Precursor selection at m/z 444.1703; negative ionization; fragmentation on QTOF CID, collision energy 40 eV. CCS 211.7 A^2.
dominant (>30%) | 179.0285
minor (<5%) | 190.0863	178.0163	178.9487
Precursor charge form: [M+HCOO]-. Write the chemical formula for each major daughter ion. 179.0285 C8H7N2OS-. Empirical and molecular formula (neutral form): C20H25N5O2S. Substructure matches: amide; piperidine; thiophene; pyrazole; pyrimidine. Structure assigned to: 5,6-dimethyl-3-{3-[3-(3-methyl-1H-pyrazol-5-yl)piperidin-1-yl]-3-oxopropyl}-3H,4H-thieno[2,3-d]pyrimidin-4-one. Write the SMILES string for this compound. Cc1cc(C2CCCN(C(=O)CCn3cnc4sc(C)c(C)c4c3=O)C2)n[nH]1.
